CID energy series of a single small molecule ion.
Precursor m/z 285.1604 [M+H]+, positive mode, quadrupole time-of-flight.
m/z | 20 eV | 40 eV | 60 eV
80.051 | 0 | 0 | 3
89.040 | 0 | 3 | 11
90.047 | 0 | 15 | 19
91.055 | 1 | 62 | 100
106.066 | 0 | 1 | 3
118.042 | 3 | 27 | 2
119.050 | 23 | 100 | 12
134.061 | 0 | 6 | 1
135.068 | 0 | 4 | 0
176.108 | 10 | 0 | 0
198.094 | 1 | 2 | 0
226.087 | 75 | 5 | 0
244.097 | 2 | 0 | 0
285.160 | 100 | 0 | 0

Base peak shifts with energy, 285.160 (C17H21N2O2+) first, then 91.055 (C7H7+) at the top of the ramp.
1. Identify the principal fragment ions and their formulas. 226.087 C14H12NO2+, 119.050 C8H7O+, 118.042 C8H6O+, 91.055 C7H7+, 90.047 C7H6+, 89.040 C7H5+
2. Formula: C17H20N2O2
3. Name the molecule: 3-{[(6-methylpyridin-3-yl)oxy]methyl}-N-(propan-2-yl)benzamide
4. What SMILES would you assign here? Cc1ccc(OCc2cccc(C(=O)NC(C)C)c2)cn1
